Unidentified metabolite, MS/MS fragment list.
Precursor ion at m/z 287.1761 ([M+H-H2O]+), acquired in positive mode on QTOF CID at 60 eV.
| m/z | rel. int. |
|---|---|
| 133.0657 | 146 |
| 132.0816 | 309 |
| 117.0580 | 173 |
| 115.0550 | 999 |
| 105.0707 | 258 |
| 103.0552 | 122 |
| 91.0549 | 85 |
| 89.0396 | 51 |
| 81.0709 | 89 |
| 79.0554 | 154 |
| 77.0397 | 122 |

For [M+H-H2O]+ the neutral molecule weighs 287.1761 + 17.0033 = 304.1794.
Tolerance 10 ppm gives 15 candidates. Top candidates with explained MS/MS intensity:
C17H24N2O3 +2.3 ppm, 83%
C11H25N6O2P +5.7 ppm, 57%
C10H21FN8O2 +7.4 ppm, 44%
Most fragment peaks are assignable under C17H24N2O3, so it is kept (+2.3 ppm, RDBE 7).
Taking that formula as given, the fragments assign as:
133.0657 C9H9O+, loss of C8H14N2O
132.0816 C9H10N+, loss of C8H13NO2
117.0580 C8H7N+, loss of C9H16NO2
115.0550 C9H7+, loss of C8H16N2O2
105.0707 C8H9+, loss of C9H14N2O2
103.0552 C8H7+, loss of C9H16N2O2
81.0709 C6H9+, loss of C11H14N2O2
79.0554 C6H7+, loss of C11H16N2O2
77.0397 C6H5+, loss of C11H18N2O2; phenyl
Bond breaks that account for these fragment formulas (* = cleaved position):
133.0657 *C1c2ccccc2CC1O
132.0816 *NC1c2ccccc2CC1*
115.0550 *C1Cc2ccccc2C1*
79.0554 *c1ccccc1*
Note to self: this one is CC(C)CCC(=O)NCC(=O)NC1c2ccccc2CC1O, C17H24N2O3.
